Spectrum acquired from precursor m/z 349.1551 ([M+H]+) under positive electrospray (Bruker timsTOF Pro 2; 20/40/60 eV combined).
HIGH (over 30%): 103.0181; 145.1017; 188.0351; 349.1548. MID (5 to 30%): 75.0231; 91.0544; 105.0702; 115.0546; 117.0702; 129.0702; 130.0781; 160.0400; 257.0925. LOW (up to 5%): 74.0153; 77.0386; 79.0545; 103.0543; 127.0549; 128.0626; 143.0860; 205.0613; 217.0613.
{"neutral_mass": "348.1474", "precursor_ion": "C21H21N2O3+", "formula": "C21H20N2O3", "rdbe": "13", "groups": "amide, imide, benzene ring, pyrrolidine", "name": "2-methyl-5-[2-(4-methylphenyl)pyrrolidine-1-carbonyl]-2,3-dihydro-1H-isoindole-1,3-dione", "smiles": "Cc1ccc(C2CCCN2C(=O)c2ccc3c(c2)C(=O)N(C)C3=O)cc1"}
